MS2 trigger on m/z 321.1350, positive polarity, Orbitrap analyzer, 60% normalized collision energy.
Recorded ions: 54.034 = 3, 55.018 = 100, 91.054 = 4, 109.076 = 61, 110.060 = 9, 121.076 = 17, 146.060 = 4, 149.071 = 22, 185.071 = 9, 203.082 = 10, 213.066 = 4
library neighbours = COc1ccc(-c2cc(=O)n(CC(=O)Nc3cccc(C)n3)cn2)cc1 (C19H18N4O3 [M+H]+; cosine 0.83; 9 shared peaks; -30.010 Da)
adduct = [M+H]+
formula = C18H16N4O2
fragments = 149.071 C8H9N2O+; 121.076 C7H9N2+; 109.076 C6H9N2+
smiles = Cc1cccnc1NC(=O)Cn1cnc(-c2ccccc2)cc1=O
